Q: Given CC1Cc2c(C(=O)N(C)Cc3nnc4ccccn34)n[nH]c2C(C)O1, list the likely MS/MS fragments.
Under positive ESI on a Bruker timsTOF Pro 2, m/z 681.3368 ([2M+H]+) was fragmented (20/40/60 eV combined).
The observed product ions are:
78.034 <3> = C5H4N+; 132.056 <45> = C7H6N3+; 310.130 <3> = C16H16N5O2+; 341.172 <100> = C17H21N6O2+
CCS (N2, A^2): 259.4
